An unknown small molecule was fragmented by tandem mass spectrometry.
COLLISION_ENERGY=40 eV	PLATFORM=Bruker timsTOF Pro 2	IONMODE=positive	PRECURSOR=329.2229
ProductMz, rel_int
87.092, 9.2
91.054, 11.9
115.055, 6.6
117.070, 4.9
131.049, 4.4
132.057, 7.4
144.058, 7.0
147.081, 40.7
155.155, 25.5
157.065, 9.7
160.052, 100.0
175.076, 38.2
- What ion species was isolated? [M+H]+
- From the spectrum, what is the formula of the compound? C20H28N2O2
- Structure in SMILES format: COc1ccccc1C1CC1C(=O)N1CCN(C2CCCC2)CC1
